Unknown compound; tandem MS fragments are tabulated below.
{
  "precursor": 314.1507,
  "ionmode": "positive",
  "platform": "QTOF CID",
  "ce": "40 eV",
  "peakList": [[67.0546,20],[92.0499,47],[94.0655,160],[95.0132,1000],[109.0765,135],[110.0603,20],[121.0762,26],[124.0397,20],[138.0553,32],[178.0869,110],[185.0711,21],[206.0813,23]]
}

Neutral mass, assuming [M+H]+: 314.1507 - 1.0073 = 313.1434 Da.
We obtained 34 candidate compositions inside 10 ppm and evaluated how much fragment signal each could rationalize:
C17H19N3O3 +2.5 ppm, 100%
C11H20N7O2P +5.8 ppm, 100%
C10H16FN9O2 +7.4 ppm, 100%
Tied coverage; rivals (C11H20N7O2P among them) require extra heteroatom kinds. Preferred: C17H19N3O3, +2.5 ppm, RDBE 10.
Sub-formulas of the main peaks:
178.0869 C10H12NO2+, loss of C7H8N2O
138.0553 C7H8NO2+, loss of C10H12N2O
109.0765 C6H9N2+, loss of C11H11NO3
95.0132 C5H3O2+, loss of C12H17N3O
94.0655 C6H8N+, loss of C11H12N2O3
92.0499 C6H6N+, loss of C11H14N2O3
The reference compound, Cc1ccnc(NC(=O)C2CCCN(C(=O)c3ccco3)C2)c1, has the formula C17H19N3O3.
